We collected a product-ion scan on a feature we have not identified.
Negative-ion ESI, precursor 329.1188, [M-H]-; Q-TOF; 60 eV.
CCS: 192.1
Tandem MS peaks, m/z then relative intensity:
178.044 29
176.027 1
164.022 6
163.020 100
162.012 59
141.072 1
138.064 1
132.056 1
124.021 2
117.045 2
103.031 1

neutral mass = 330.1263
precursor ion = C15H17N6OS-
formula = C15H18N6OS
rdbe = 10
smiles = c12ncnc(NCc3cnc(COC)nc3N)c1cc(CC)s2
name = 5-[({6-ethylthieno[2,3-d]pyrimidin-4-yl}amino)methyl]-2-(methoxymethyl)pyrimidin-4-amine
